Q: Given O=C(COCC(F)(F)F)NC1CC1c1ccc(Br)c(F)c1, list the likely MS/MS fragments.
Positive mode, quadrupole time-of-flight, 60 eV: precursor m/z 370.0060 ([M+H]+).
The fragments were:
x: 83.011 | h: 8 | ion: C2H2F3+; x: 107.030 | h: 11 | ion: C4H5F2O+; x: 108.037 | h: 21 | ion: C7H5F+; x: 113.022 | h: 20 | ion: C3H4F3O+; x: 122.053 | h: 19 | ion: C8H7F+; x: 133.045 | h: 75 | ion: C9H6F+; x: 134.053 | h: 100 | ion: C9H7F+; x: 186.956 | h: 32 | ion: C7H5BrF+
